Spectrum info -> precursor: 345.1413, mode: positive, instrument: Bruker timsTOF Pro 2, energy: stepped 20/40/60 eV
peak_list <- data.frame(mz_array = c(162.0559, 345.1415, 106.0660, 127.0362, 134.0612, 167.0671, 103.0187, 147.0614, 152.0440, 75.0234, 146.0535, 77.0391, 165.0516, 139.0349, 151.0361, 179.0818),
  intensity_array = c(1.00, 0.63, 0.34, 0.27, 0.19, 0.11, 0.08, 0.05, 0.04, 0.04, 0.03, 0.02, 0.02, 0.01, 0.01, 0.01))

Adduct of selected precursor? [M+H]+
So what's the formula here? C19H18F2N2O2
Main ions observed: 167.0671 C10H9F2+; 162.0559 C9H8NO2+; 152.0440 C9H6F2+; 127.0362 C7H5F2+; 75.0234 C6H3+
Which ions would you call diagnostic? 77.0391 = phenyl
Resolved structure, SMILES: CNC(=O)c1cccc(C(=O)N2CCCC2c2ccc(F)c(F)c2)c1
